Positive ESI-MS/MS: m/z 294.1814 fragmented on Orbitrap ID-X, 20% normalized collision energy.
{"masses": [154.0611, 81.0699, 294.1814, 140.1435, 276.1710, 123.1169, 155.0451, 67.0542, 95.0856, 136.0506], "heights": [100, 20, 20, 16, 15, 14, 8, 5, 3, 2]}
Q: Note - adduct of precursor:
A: [M+H]+
Q: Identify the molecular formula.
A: C15H23N3O3
Q: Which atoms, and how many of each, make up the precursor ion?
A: C15H24N3O3+
Q: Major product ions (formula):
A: 276.1710 C15H22N3O2+; 154.0611 C6H8N3O2+; 140.1435 C9H18N+; 123.1169 C9H15+; 95.0856 C7H11+; 81.0699 C6H9+; 67.0542 C5H7+
Q: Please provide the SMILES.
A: C(CO)C(NC(=O)c1ccc(OC)nn1)C1CCCCC1
